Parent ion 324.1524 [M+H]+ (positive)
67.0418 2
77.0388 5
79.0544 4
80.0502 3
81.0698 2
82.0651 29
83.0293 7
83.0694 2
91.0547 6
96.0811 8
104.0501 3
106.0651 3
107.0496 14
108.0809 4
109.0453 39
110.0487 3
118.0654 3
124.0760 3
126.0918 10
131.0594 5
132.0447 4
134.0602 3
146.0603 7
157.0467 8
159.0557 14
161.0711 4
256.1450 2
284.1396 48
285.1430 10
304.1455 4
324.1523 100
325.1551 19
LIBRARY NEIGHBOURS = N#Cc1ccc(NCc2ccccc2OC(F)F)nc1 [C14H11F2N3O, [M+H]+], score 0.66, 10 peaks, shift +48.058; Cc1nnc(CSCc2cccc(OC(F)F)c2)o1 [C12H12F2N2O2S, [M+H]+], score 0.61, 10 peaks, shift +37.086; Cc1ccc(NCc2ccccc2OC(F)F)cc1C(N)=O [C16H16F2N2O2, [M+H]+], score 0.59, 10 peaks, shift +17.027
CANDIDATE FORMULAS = C16H19F2N3O2 (+1.8 ppm), C19H18FN3O (+5.4 ppm), C13H23F2N3O2S (-8.6 ppm), C15H21N3O5 (-9.3 ppm); 33 CHNOPSFCl formulas within 10 ppm
FORMULA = C16H19F2N3O2
DIAGNOSTIC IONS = 91.0547 = benzyl/tropylium, 77.0388 = phenyl
SMILES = CC1CNCC1Cc1nc(Cc2ccccc2OC(F)F)no1
INSTRUMENT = Bruker timsTOF Pro 2
COLLISION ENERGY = 20/40/60 eV combined
CCS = 167.5
